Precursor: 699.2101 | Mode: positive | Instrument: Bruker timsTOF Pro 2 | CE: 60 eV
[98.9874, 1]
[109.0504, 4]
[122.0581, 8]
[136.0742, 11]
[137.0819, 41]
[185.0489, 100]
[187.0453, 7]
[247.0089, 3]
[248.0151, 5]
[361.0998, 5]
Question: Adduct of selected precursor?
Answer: [2M+Na]+
Question: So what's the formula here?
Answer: C16H19FN2O3S
Question: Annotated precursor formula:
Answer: C32H38F2N4NaO6S2+
Question: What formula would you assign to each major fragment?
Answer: 248.0151 C10H8FNNaO2S+, 136.0742 C6H11NNaO+, 122.0581 C5H9NNaO+
Question: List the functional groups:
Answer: amide, benzene ring, aryl fluoride
Question: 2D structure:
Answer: c1(-c2cccc(F)c2)nc(CS(=O)C(C)C(=O)NCCC)co1
